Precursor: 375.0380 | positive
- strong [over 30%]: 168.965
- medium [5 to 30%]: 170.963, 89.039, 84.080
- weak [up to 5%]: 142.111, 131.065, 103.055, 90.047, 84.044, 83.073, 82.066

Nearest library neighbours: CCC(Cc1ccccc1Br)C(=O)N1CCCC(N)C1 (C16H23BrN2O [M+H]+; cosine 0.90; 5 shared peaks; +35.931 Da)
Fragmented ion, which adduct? [M+H]+
Neutral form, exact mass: 374.0300
Formula: C14H19BrN2O3S
Assigned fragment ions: 168.965 C7H6Br+; 90.047 C7H6+; 89.039 C7H5+; 84.080 C5H10N+; 83.073 C5H9N+; 82.066 C5H8N+
Compute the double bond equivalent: 6
Functional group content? amide; sulfone; primary amine; benzene ring; piperidine; aryl bromide
Can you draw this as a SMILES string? NC1CCCN(C(=O)CS(=O)(=O)Cc2cccc(Br)c2)C1
Instrument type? Bruker timsTOF Pro 2
Energy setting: 60 eV
Collision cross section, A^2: 172.3
